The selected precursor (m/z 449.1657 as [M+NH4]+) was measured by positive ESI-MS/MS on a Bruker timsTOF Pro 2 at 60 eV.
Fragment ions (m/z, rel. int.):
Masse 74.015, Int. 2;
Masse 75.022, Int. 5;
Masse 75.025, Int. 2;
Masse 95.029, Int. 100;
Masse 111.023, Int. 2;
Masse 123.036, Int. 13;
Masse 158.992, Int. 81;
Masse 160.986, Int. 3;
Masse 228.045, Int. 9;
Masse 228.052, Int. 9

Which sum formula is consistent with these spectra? C21H22FN3O4S
Tentative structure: O=C(Nc1cccc(N2CCCC2=O)c1)C1CCCN1S(=O)(=O)c1ccc(F)cc1
